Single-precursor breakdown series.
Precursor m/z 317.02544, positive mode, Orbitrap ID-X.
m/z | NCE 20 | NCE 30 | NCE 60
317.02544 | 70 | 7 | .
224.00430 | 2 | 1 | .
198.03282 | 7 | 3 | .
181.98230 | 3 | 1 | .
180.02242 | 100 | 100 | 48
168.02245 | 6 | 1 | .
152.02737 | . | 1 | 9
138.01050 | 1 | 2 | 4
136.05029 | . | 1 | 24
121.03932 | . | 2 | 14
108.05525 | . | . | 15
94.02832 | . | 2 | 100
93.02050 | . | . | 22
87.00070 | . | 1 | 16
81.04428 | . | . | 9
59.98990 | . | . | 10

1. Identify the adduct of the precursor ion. [M+H]+
2. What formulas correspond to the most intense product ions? 180.02242 C7H6N3OS+; 136.05029 C6H6N3O+; 108.05525 C5H6N3+
3. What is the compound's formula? C14H9ClN4OS
4. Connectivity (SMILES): n1nc2n(c1-c1ccco1)N=C(c1ccccc1Cl)CS2
